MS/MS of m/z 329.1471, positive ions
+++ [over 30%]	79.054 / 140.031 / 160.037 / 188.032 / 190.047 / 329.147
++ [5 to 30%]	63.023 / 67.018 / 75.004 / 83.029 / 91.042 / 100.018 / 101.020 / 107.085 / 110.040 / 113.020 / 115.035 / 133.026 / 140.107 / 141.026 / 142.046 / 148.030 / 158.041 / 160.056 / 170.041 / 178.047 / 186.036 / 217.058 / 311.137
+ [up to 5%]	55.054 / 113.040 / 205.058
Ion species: [M+H]+. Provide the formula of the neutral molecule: C16H19F3N2O2. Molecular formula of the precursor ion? C16H20F3N2O2+. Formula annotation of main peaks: 190.047 C8H7F3NO+, 188.032 C8H5F3NO+, 140.031 C7H4F2N+. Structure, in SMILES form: Cc1nc(C(F)(F)F)ccc1C(=O)N1CCC(O)C12CCCC2. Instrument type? Orbitrap ID-X, MSn scans merged into one pseudo-MS2. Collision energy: NCE 20/40/45/60 merged.
